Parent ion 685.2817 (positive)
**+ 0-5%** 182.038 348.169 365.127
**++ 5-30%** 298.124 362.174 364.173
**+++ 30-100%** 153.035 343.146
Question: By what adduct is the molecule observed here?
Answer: [2M+H]+
Question: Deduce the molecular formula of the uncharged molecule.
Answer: C19H19FN2O3
Question: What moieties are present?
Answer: amide, methoxy, benzene ring, pyrrolidine, aryl fluoride
Question: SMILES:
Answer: c1c(F)ccc(OC)c1C(=O)N1CCC(C(N)=O)(c2ccccc2)C1
Question: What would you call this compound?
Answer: 1-(5-fluoro-2-methoxybenzoyl)-3-phenylpyrrolidine-3-carboxamide
Question: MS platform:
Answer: Bruker timsTOF Pro 2
Question: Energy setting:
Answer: stepped 20/40/60 eV
Question: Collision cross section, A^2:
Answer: 258.5
